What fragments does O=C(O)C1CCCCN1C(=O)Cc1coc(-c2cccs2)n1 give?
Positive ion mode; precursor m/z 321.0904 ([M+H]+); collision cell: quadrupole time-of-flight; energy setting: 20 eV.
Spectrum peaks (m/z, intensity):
Big peaks, above 30% of base peak: [275.0855, 321.0911]
Mid-size peaks, 5-30%: [84.0812, 303.0808, 130.0869, 164.0174]
